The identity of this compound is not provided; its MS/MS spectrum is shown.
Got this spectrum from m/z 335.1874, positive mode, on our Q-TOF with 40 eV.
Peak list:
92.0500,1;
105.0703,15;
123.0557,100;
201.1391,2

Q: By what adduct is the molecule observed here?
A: [M+H]+
Q: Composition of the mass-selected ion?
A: C20H23N4O+
Q: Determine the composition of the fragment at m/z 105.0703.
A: C8H9+
Q: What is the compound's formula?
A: C20H22N4O
Q: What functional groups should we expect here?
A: amide; benzene ring; pyridine; pyrazole
Q: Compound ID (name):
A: 1,5-dimethyl-N-[(3-methylphenyl)methyl]-N-[(pyridin-2-yl)methyl]-1H-pyrazole-4-carboxamide
Q: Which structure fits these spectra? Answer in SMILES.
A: Cc1cccc(CN(Cc2ccccn2)C(=O)c2cnn(C)c2C)c1
